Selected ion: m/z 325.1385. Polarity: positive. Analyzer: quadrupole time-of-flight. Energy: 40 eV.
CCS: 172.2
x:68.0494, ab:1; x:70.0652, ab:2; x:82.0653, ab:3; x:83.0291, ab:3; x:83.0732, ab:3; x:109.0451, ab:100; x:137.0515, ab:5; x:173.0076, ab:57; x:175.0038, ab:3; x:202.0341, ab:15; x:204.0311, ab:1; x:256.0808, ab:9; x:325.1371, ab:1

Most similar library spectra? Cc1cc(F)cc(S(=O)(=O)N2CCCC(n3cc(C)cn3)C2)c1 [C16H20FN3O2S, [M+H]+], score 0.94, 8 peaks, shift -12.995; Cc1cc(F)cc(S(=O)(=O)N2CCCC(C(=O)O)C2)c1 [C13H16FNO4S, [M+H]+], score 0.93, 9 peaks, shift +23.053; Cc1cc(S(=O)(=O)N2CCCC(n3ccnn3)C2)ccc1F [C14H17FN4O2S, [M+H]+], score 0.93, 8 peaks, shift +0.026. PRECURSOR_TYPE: [M+H]+. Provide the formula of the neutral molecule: C16H21FN2O2S. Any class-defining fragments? 109.0451 = fluorobenzyl. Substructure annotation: tertiary amine, sulfonamide, benzene ring, piperidine, aryl fluoride. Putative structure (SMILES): Cc1cc(F)cc(S(=O)(=O)N2CCC(N3CC=CC3)CC2)c1.
